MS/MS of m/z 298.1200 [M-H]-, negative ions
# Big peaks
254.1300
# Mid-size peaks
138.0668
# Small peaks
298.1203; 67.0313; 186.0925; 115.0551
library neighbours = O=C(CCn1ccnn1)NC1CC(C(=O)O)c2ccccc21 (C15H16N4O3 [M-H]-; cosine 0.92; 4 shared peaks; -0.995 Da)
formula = C16H17N3O3
fragments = 254.1300 C15H16N3O-; 138.0668 C6H8N3O-
rdbe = 10
smiles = c1ccc2c(c1)C(NC(=O)CCn1cccn1)CC2C(=O)O
instrument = Bruker timsTOF Pro 2
collision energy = 20 eV
ccs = 167.8
